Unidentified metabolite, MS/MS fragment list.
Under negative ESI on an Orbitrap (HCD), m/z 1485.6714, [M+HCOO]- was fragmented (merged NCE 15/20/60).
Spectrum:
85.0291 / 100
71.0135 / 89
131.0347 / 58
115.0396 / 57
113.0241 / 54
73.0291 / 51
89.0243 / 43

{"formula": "C67H108O33", "smiles": "OC1COC(OC2C(C)OC(OC3C(OC(=O)C45CCC(C)(C)CC4C4=CCC6C7(C)CCC(OC8OC(COC9OCC(O)C(O)C9O)C(O)C(O)C8O)C(C)(C)C7CCC6(C)C4(C)CC5O)OCC(O)C3O)C(O)C2OC2OCC(O)(CO)C2O)C(O)C1OC1OCC(O)C(O)C1O", "name": "Astersaponin B"}
